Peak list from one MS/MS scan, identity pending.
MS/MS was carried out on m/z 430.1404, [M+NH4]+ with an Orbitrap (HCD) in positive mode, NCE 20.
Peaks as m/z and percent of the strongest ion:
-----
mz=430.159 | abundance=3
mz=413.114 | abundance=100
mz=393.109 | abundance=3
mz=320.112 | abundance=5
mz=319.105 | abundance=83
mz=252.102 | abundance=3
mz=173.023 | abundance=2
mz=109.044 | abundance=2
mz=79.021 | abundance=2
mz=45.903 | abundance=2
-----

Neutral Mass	412.1068
Precursor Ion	C19H23F3N3O3S+
Fragments	413.114 C19H20F3N2O3S+, 393.109 C19H19F2N2O3S+, 319.105 C17H14F3N2O+
Neutral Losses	H3N (ammonia from the adduct) to 413.114
Formula	C19H19F3N2O3S
Rdbe	10
Groups	amide; aniline nitrogen; sulfonamide; benzene ring; trifluoromethyl
Smiles	CCS(=O)(=O)N1CCCc2cc(NC(=O)c3ccccc3C(F)(F)F)ccc21
